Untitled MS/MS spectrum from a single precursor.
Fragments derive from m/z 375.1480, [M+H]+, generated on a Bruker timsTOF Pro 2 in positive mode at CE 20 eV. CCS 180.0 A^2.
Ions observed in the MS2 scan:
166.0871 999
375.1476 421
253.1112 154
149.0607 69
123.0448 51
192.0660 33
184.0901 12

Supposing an [M+H]+ ion, M works out to 375.1480 - 1.0073 = 374.1407 Da.
Of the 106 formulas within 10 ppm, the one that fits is C20H23ClN2O3 (+2.7 ppm, RDBE 10).
Main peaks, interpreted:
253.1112 C13H18ClN2O+, loss of C7H6O2
192.0660 C10H10NO3+, loss of C10H14ClN
166.0871 C9H12NO2+, loss of C11H12ClNO
149.0607 C9H9O2+, loss of C11H15ClN2O
123.0448 C7H7O2+, loss of C13H17ClN2O
The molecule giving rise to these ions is CC(C)(CNC(=O)N1CCOc2cc(O)ccc2C1)c1cccc(Cl)c1 (C20H23ClN2O3).
